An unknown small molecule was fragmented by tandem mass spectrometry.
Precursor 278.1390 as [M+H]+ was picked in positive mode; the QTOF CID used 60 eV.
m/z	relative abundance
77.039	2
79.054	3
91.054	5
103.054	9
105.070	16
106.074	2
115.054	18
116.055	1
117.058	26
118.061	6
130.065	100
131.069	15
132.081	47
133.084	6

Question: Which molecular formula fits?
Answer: C15H19NO4
Question: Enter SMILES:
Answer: COC(C)CC(=O)N1Cc2ccccc2CC1C(=O)O
